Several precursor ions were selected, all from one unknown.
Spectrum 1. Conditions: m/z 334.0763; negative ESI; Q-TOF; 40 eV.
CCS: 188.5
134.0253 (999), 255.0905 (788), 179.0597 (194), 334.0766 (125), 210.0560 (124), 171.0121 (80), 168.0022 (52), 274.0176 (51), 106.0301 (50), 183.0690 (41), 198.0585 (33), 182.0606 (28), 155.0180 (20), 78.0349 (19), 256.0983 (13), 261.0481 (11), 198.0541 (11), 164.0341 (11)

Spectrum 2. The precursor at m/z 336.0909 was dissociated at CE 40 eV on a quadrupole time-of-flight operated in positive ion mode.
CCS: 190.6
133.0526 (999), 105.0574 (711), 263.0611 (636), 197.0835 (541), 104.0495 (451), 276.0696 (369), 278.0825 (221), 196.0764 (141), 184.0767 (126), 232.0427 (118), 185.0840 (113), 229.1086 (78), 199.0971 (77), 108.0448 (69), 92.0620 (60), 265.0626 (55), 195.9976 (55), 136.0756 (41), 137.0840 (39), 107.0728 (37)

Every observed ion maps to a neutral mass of 335.0836 from 334.0763 as [M-H]-; 335.0836 from 336.0909 as [M+H]+.
Formula: C16H17NO5S
Fragments: from the [M-H]- precursor, 255.0905 C15H13NO3-; 210.0560 C13H8NO2-; 179.0597 C9H9NO3-; 171.0121 C7H7O3S-; 134.0253 C7H4NO2-
Smiles: COCC(=O)Nc1ccc(Oc2ccc(S(C)(=O)=O)cc2)cc1
